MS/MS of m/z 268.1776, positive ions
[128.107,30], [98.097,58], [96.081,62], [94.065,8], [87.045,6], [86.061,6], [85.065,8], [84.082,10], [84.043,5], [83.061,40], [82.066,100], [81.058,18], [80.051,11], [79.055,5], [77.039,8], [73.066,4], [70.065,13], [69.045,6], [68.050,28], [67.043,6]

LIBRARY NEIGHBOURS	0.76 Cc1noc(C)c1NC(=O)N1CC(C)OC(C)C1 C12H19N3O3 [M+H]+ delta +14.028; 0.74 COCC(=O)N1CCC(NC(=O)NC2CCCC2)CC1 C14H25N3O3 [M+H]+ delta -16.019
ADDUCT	[M+H]+
NEUTRAL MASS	267.1695
CANDIDATE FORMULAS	C12H21N5O2 (+3.0 ppm), C7H22ClN9 (+6.2 ppm), C9H25N5O2S (-9.6 ppm); 7 CHNOPSFCl formulas within 10 ppm
FORMULA	C12H21N5O2
FRAGMENTS	128.107 C7H14NO+, 98.097 C6H12N+, 96.081 C6H10N+, 82.066 C5H8N+, 68.050 C4H6N+
RDBE	5
SMILES	COC(=O)C(C)N(Cc1nnnn1C(C)C)C1CC1
INSTRUMENT	Bruker timsTOF Pro 2
COLLISION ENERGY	60 eV
CCS	161.2
